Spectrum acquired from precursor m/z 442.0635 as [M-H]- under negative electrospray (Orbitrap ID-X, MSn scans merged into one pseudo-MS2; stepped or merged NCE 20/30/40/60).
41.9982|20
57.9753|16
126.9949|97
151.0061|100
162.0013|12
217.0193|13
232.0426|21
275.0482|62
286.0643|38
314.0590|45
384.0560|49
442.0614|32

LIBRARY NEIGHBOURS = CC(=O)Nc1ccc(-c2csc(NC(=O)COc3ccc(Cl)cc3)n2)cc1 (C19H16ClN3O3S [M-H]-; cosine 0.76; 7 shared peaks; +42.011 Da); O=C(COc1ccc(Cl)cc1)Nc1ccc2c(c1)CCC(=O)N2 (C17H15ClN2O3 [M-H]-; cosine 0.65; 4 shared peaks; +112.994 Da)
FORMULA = C21H18ClN3O4S
PRECURSOR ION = C21H17ClN3O4S-
CLASS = Organoheterocyclic compounds > Benzoxazines > Benzoxazinones
SMILES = Cc1sc(NC(=O)COc2ccc(Cl)cc2)nc1-c1ccc2c(c1)NC(=O)C(C)O2
